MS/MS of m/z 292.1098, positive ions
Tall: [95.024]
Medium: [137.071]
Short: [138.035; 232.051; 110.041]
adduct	[M+H]+
formula	C14H14FN3O3
precursor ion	C14H15FN3O3+
smiles	CC(C)n1ccc(C(=O)Nc2cc(C(=O)O)ccc2F)n1
instrument	Bruker timsTOF Pro 2
collision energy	40 eV
ccs	167.9
